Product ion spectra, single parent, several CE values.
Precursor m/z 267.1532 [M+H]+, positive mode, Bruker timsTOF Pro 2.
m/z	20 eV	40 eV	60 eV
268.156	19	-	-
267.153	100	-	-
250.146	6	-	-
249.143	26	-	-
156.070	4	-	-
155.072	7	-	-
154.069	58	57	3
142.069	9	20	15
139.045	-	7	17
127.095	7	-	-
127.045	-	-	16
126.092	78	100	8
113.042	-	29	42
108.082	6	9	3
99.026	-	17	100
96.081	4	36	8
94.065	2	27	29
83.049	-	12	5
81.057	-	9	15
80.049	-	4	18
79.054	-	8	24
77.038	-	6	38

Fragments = 249.143 C14H21N2S+; 154.069 C8H12NS+; 142.069 C7H12NS+; 139.045 C7H9NS+; 127.045 C6H9NS+; 126.092 C7H12NO+; 96.081 C6H10N+; 94.065 C6H8N+
Formula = C14H22N2OS
Smiles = CC(C)(C)c1csc(CN2CC(O)(C3CC3)C2)n1
